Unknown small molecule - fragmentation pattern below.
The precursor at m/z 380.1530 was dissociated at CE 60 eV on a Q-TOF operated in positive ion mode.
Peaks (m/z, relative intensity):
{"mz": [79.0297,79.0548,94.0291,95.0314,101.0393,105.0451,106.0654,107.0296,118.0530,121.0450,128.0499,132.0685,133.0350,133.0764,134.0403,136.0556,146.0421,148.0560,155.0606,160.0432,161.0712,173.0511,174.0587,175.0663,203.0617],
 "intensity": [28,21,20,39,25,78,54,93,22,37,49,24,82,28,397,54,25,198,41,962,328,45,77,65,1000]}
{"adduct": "[M+H]+", "formula": "C20H18FN5O2", "groups": "amide, lactam, benzene ring, pyridine, pyrazole, aryl fluoride", "smiles": "c1cc(F)ccc1-n1nc(C(=O)Nc2ccc(N3CCCC3=O)cn2)cc1C", "name": "1-(4-fluorophenyl)-5-methyl-N-[5-(2-oxopyrrolidin-1-yl)pyridin-2-yl]-1H-pyrazole-3-carboxamide"}
